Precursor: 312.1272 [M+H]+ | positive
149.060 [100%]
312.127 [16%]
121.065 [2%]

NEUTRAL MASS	311.1191
FORMULA	C15H21NO4S
FRAGMENTS	149.060 C9H9O2+
GROUPS	amide, sulfone, benzene ring, piperidine
SMILES	CCOc1cccc(C(=O)N2CCCC(S(C)(=O)=O)C2)c1
INSTRUMENT	Bruker timsTOF Pro 2
COLLISION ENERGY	20 eV
CCS	170.8
